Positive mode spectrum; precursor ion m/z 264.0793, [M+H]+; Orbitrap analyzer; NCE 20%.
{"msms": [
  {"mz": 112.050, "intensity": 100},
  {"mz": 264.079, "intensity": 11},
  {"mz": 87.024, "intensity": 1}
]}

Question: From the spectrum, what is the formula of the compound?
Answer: C9H11F2N3O4
Question: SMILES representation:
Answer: Nc1ccn(C2OC(CO)C(O)C2(F)F)c(=O)n1
Question: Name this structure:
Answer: gemcitabine
